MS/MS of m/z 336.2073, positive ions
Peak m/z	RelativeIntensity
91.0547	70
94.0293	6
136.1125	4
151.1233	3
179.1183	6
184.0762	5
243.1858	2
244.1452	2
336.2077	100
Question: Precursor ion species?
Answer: [M+H]+
Question: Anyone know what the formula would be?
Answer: C21H25N3O
Question: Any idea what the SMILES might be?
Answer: O=C(c1cc[nH]c1)N1CC2CCC1C1CN(Cc3ccccc3)CC21
Question: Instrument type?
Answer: Bruker timsTOF Pro 2
Question: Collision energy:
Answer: 20/40/60 eV combined
Question: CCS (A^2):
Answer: 188.6
